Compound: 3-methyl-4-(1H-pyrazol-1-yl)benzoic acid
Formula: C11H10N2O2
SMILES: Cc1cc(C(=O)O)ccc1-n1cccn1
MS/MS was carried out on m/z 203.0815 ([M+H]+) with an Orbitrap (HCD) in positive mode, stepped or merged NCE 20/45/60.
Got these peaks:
  [91.054,13] <C7H7+>
  [95.049,8] <C6H7O+>
  [107.049,6] <C7H7O+>
  [117.057,20]
  [130.065,6]
  [132.081,11]
  [159.092,11] <C10H11N2+>
  [203.082,100] <C11H11N2O2+>
